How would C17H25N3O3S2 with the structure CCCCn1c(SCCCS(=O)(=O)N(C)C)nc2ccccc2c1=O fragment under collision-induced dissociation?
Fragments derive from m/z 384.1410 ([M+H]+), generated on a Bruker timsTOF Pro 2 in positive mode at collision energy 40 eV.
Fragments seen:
major, > 30 %: 108.0119 / 150.0588 / 219.0594 | moderate, 5–30 %: 86.0965 / 92.0169 / 132.0455 / 179.0279 / 201.1038 / 235.0535 / 235.0901 / 291.1173 | minor, ≤ 5 %: 147.0558 / 159.0559 / 160.0761 / 162.0017 / 173.0721 / 203.0273 / 233.0757 / 247.0895 / 275.1233
CCS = 188.1
